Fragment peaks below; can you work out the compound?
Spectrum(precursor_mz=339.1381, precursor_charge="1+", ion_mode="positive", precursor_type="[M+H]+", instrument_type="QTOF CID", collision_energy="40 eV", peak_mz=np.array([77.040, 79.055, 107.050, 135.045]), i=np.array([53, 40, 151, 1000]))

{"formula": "C16H22N2O4S", "smiles": "Cc1ccc(C(=O)N2CCCC(N3CCCS3(=O)=O)C2)cc1O"}
